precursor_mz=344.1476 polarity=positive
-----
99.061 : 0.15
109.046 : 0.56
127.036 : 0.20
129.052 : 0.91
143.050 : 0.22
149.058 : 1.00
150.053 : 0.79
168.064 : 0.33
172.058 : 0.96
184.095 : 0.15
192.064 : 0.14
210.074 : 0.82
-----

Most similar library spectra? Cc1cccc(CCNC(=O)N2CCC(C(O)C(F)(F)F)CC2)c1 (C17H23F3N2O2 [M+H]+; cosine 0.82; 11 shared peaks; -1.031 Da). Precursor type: [M+H]+. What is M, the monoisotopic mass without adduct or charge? 343.1395. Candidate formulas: C12H26FN3O3S2 (+1.1 ppm), C17H20F3NO3 (+2.3 ppm), C15H17N7O3 (+3.0 ppm); 54 CHNOPSFCl formulas within 10 ppm. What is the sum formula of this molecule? C17H20F3NO3. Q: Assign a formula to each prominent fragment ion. 210.074 C8H11F3NO2+, 149.058 C7H8F3+, 129.052 C4H8F3O+. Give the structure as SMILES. N1(C(=O)C2(O)Cc3ccccc3C2)CCC(C(O)C(F)(F)F)CC1. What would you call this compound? 2-[4-(2,2,2-trifluoro-1-hydroxyethyl)piperidine-1-carbonyl]-2,3-dihydro-1H-inden-2-ol. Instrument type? Bruker timsTOF Pro 2. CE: 40 eV.
